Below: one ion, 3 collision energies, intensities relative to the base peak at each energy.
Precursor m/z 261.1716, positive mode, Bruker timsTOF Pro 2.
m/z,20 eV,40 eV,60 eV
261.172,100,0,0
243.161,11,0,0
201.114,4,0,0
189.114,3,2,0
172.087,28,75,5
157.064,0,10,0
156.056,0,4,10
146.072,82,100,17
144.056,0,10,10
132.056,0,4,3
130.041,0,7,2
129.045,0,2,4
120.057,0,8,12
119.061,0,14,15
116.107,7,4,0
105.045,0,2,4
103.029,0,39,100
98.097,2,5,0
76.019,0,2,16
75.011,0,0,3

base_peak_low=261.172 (C14H21N4O+); base_peak_high=103.029 (C6H3N2+)
Question: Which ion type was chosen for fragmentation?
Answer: [M+H]+
Question: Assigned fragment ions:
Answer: 243.161 C14H19N4+; 172.087 C10H10N3+; 156.056 C9H6N3+; 146.072 C8H8N3+; 144.056 C8H6N3+; 120.057 C6H6N3+; 119.061 C7H7N2+; 103.029 C6H3N2+
Question: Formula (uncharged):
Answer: C14H20N4O
Question: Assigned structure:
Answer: CCC(CO)N1CCN(c2ccc(C#N)cn2)CC1
